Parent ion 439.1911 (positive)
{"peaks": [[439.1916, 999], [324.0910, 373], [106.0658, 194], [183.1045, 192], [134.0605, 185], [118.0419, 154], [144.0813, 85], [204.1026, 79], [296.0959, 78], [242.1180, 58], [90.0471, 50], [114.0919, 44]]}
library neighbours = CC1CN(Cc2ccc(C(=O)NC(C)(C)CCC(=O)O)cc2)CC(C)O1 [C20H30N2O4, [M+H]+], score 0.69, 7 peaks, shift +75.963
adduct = [M+H]+
candidate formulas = C13H28FN10O2PS (-0.2 ppm), C16H29Cl2FN8O (+2.9 ppm), C21H30N2O6S (+3.1 ppm), C20H33Cl2FN2O3 (-3.2 ppm); 193 CHNOPSFCl formulas within 10 ppm
formula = C21H30N2O6S
fragments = 324.0910 C15H18NO5S+, 144.0813 C10H10N+, 134.0605 C8H8NO+, 118.0419 C8H6O+, 106.0658 C7H8N+
groups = ester; amide; sulfone; methoxy; tertiary amine; benzene ring; morpholine
smiles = COC(=O)C1(NC(=O)c2ccc(CN3CC(C)OC(C)C3)cc2)CCS(=O)(=O)CC1
instrument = Bruker timsTOF Pro 2
collision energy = 20/40/60 eV combined
ccs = 203.4
